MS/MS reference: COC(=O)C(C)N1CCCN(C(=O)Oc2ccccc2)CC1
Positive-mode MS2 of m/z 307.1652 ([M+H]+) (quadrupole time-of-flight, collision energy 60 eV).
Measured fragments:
mz = [77.040, 79.055, 84.082, 97.077, 107.050, 125.072, 128.072, 190.087];
h = [100, 10, 11, 19, 17, 16, 29, 23];
annotation = ["C6H5+", "C6H7+", "C5H10N+", "C5H9N2+", "C7H7O+", "C6H9N2O+", "C6H10NO2+", "C11H12NO2+"]
Collision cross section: 172.1
